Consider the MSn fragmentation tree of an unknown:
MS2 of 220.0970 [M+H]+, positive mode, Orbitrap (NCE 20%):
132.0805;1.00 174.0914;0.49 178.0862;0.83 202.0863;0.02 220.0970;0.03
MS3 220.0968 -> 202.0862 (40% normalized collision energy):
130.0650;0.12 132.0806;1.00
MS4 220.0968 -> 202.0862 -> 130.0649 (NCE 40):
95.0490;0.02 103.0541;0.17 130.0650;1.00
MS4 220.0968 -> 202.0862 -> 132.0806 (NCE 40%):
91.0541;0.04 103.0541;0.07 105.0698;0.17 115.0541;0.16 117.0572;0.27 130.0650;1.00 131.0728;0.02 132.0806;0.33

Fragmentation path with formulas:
C12H14NO3+ -(H2O)-> C12H12NO2+ -(C3H4O2)-> C9H8N+
C12H14NO3+ -(H2O)-> C12H12NO2+ -(C3H2O2)-> C9H10N+
What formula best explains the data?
C12H13NO3
Enter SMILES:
CC(=O)N1Cc2ccccc2CC1C(=O)O
